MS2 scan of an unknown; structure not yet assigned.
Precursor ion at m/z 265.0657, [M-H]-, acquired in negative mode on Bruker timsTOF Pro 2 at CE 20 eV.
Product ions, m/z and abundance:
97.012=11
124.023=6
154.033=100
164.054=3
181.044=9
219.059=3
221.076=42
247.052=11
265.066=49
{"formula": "C12H14N2O3S", "smiles": "O=C(O)CN(C(=O)c1csc(C2CC2)n1)C1CC1"}
